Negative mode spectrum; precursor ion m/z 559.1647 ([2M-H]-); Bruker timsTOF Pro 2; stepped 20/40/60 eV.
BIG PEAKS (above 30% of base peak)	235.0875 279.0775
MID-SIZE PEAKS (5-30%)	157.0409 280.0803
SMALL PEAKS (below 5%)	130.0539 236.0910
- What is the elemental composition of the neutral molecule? C16H12N2O3
- Structural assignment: O=C(O)c1cccc(C(=O)Nc2ccc3[nH]ccc3c2)c1
